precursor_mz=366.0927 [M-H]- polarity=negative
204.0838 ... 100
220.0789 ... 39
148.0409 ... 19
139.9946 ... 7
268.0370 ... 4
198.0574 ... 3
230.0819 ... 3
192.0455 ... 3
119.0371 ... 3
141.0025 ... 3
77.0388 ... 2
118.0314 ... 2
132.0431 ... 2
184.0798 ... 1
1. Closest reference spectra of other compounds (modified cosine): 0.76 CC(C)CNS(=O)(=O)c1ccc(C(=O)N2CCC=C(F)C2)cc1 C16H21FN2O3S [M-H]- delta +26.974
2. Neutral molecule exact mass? 367.1002
3. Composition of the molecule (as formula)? C16H18FN3O4S
4. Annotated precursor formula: C16H17FN3O4S-
5. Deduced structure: O=C1CN(S(=O)(=O)c2ccc(C(=O)N3CCC=C(F)C3)cc2)CCN1
6. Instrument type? Bruker timsTOF Pro 2
7. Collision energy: 60 eV
8. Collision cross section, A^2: 173.8
